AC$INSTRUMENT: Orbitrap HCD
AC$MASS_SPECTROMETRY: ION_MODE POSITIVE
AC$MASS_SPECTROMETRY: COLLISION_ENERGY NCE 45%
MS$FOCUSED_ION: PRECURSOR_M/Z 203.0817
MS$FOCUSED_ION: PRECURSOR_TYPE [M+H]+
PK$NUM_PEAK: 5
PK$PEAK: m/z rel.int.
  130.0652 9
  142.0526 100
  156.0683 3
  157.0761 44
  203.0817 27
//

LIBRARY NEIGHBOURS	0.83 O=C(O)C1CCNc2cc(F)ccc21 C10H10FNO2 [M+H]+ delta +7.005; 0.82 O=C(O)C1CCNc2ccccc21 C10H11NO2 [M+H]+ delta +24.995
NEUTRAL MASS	202.0742
CANDIDATE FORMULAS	C11H10N2O2 (+1.0 ppm), C6H13F3N2S (-3.6 ppm), C8H14ClF3 (+4.0 ppm), C8H11FN2O3 (-4.7 ppm)
FORMULA	C11H10N2O2
FRAGMENTS	157.0761 C10H9N2+; 156.0683 C10H8N2+; 142.0526 C9H6N2+
GROUPS	carboxylic acid, benzene ring, imidazole
SMILES	Cn1cc(-c2ccccc2)nc1C(=O)O
NAME	1-methyl-4-phenyl-1H-Imidazole-2-carboxylic acid
